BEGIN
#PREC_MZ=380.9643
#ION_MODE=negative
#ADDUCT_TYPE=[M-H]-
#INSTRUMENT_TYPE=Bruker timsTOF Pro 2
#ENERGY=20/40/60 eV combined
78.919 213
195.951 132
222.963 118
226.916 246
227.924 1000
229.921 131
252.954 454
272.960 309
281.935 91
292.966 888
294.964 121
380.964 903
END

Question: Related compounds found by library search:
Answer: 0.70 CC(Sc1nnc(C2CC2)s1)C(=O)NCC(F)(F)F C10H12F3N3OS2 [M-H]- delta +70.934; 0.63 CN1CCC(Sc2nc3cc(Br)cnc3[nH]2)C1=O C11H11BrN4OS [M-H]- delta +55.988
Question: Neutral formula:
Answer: C11H10BrF3N4OS
Question: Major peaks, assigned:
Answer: 281.935 C9H5BrN3OS-, 227.924 C6H3BrN3S-, 195.951 C6H3BrN3-, 78.919 Br-
Question: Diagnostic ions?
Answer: 78.919 = bromide
Question: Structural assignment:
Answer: CC(Sc1nc2cc(Br)cnc2[nH]1)C(=O)NCC(F)(F)F
